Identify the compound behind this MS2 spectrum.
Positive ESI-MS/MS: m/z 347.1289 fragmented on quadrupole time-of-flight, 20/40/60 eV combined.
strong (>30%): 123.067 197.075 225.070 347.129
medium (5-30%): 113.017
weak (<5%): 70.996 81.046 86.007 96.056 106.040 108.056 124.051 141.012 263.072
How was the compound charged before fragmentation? [M+H]+
Which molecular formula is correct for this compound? C15H18N6O2S
Give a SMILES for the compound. Cn1nccc1-c1noc(Cc2csc(NC(=O)C(C)(C)C)n2)n1
